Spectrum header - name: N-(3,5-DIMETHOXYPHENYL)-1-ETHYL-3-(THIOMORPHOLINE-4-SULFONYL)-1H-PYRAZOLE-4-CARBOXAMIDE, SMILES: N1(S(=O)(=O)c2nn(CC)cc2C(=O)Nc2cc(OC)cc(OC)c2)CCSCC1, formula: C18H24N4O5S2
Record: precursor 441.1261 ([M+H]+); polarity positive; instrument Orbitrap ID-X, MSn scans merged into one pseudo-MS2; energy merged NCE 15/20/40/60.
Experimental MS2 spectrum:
441.1256 51
338.0802 26
288.0472 54
168.0654 17
155.0272 9
101.0291 100
86.0057 3
68.0493 4
